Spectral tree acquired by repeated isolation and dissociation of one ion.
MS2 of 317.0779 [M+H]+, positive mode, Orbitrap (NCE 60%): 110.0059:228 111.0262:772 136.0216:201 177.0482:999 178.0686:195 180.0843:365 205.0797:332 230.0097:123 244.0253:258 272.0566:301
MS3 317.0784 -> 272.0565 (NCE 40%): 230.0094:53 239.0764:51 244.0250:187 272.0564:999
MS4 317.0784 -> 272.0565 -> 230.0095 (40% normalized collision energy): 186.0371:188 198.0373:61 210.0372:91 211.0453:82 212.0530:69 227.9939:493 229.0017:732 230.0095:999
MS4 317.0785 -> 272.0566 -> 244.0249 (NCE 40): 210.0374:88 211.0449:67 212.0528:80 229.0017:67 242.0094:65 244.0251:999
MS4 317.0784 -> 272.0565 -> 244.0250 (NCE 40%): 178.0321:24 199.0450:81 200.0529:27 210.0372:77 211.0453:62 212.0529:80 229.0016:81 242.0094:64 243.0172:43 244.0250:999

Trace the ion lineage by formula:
C16H17N2OS2+ -(CH3NO)-> C15H14NS2+ -(C3H6)-> C12H8NS2+
C16H17N2OS2+ -(CH3NO)-> C15H14NS2+ -(C2H4)-> C13H10NS2+
C16H17N2OS2+ -(CH3NO)-> C15H14NS2+ -(C2H4)-> C13H10NS2+
What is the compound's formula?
C16H16N2OS2
Identify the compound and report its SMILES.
CC1N=C(c2cccs2)c2c(sc3c2CCCC3)NC1=O
